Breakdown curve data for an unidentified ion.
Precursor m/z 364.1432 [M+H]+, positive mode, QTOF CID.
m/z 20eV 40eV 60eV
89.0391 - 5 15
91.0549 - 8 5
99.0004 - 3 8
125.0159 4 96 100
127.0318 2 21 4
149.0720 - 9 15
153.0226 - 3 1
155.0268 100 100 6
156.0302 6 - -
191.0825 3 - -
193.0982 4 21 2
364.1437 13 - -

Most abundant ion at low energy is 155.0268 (C8H8ClO+); at high energy it is 125.0159 (C7H6Cl+).
FRAGMENTS	155.0268 C8H8ClO+; 127.0318 C7H8Cl+; 125.0159 C7H6Cl+; 89.0391 C7H5+
FORMULA	C18H22ClN3O3
SMILES	COc1cccc(Cl)c1CNC(=O)c1nn(C)c2c1CC(C)OC2C
